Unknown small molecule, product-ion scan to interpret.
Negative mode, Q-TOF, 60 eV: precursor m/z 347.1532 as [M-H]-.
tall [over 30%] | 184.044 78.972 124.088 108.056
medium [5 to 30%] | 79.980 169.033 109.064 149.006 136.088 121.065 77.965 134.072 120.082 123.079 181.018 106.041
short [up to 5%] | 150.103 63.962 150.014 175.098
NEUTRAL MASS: 348.1620
PRECURSOR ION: C17H23N4O2S-
FRAGMENTS: 184.044 C8H10NO2S-; 124.088 C6H10N3-; 108.056 C5H6N3-; 79.980 H2NO2S-; 78.972 HNO2S-
FORMULA: C17H24N4O2S
RDBE: 8
GROUPS: sulfonamide, benzene ring
NAME: 2-ethyl-N-[2-(propan-2-yl)-5H,6H,7H,8H-[1,2,4]triazolo[1,5-a]pyridin-6-yl]benzene-1-sulfonamide
SMILES: CCc1ccccc1S(=O)(=O)NC1CCc2nc(C(C)C)nn2C1
